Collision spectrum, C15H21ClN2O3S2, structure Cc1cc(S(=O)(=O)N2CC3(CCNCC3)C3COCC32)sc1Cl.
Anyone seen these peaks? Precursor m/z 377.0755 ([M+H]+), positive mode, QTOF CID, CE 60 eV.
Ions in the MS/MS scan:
(77.039,10) = C6H5+ | (80.050,15) = C5H6N+ | (82.066,21) = C5H8N+ | (87.001,29) | (91.055,10) = C7H7+ | (93.058,9) = C6H7N+ | (94.066,37) = C6H8N+ | (95.073,17) = C6H9N+ | (96.082,25) = C6H10N+ | (106.066,14) = C7H8N+ | (108.081,39) = C7H10N+ | (110.097,10) = C7H12N+ | (118.972,62) = C4H4ClS+ | (120.081,9) = C8H10N+ | (122.097,14) = C8H12N+ | (124.076,16) = C7H10NO+ | (130.972,21) = C5H4ClS+ | (146.967,31) | (151.123,100) = C9H15N2+ | (194.934,16) = C5H4ClO2S2+
Ion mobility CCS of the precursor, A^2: 192.6
